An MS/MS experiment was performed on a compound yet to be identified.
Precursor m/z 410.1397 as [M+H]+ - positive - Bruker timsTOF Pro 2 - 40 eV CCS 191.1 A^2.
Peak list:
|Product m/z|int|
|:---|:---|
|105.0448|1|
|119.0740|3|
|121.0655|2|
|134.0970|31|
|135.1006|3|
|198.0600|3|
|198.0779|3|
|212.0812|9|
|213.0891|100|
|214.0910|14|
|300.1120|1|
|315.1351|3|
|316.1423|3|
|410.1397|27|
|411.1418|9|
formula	C19H19N7O2S
smiles	CNS(=O)(=O)c1ccc(C(C)Nc2ccc3nnc(-c4ccccn4)n3n2)cc1
